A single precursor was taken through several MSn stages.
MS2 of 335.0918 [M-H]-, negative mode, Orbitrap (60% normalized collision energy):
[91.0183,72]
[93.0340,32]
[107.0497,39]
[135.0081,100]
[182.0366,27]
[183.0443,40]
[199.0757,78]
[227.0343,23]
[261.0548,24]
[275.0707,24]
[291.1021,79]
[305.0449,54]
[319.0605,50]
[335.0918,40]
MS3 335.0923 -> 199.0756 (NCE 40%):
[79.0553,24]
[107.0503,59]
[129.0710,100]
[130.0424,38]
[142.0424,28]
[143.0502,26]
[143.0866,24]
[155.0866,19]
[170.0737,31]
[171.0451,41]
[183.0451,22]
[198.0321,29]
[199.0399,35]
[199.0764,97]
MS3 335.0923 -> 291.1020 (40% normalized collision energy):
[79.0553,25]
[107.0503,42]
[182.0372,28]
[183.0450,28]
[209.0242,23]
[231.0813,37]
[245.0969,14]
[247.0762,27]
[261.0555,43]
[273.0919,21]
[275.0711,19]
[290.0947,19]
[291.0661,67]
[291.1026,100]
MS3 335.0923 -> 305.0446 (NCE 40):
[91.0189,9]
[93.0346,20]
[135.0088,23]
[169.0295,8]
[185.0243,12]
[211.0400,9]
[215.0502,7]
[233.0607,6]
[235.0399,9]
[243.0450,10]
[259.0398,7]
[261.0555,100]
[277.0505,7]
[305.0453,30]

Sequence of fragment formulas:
C20H15O5- -(CO2)-> C19H15O3-
C20H15O5- -(C2H6)-> C18H9O5-
Formula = C20H16O5
Class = Phenylpropanoids and polyketides > Isoflavonoids
Np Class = Shikimates and Phenylpropanoids / Isoflavonoids / Isoflavones
Smiles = CC1(C)C=Cc2c(ccc(-c3coc4cc(O)ccc4c3=O)c2O)O1
Name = Glabrone
